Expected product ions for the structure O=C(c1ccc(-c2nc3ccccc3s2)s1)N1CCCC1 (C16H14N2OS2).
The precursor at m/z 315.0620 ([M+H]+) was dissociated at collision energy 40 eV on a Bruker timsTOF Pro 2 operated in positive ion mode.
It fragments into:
"m/z","intensità","assegnazione"
"98.061","6","C5H8NO+"
"172.022","3",""
"215.994","55","C11H6NS2+"
"218.010","12","C11H8NS2+"
"243.989","100","C12H6NOS2+"
"315.063","9","C16H15N2OS2+"
